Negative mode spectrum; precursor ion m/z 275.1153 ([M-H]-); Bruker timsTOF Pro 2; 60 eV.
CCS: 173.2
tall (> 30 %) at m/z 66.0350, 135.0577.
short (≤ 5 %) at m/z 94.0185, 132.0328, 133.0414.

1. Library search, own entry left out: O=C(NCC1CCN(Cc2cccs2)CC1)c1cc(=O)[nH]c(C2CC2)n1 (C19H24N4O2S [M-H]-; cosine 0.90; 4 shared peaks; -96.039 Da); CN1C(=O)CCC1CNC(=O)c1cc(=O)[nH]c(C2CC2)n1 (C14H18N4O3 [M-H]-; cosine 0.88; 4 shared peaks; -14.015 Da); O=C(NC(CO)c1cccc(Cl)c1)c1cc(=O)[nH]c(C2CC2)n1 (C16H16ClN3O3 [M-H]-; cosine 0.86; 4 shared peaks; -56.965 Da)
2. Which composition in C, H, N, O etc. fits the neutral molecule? C13H16N4O3
3. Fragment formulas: 135.0577 C7H7N2O-; 133.0414 C7H5N2O-; 132.0328 C7H4N2O-; 66.0350 C4H4N-
4. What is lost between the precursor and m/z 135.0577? C6H8N2O2
5. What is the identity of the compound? 2-cyclopropyl-N-[(3S)-1-methyl-5-oxopyrrolidin-3-yl]-6-oxo-1,6-dihydropyrimidine-4-carboxamide
6. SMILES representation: CN1CC(NC(=O)c2cc(=O)[nH]c(C3CC3)n2)CC1=O
